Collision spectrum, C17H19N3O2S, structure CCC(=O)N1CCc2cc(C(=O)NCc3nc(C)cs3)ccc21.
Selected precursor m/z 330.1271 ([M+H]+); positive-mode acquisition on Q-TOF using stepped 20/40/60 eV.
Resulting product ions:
91.0547 : 45 "C7H7+"
117.0578 : 51 "C8H7N+"
118.0655 : 312 "C8H8N+"
146.0606 : 1000 "C9H8NO+"
202.0871 : 926 "C12H12NO2+"
330.1275 : 36 "C17H20N3O2S+"
Collision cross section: 184.9
